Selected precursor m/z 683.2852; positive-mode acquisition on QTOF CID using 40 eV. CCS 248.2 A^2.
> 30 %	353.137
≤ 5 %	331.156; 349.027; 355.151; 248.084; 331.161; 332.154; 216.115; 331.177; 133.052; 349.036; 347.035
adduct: [2M+Na]+
formula: C20H18N4O
fragments: 353.137 C20H18N4NaO+
groups: amide; nitrile; benzene ring; pyrazole
name: N-[(3-cyanophenyl)methyl]-N,5-dimethyl-1-phenyl-1H-pyrazole-3-carboxamide
smiles: CN(Cc1cccc(C#N)c1)C(=O)c1cc(C)n(-c2ccccc2)n1
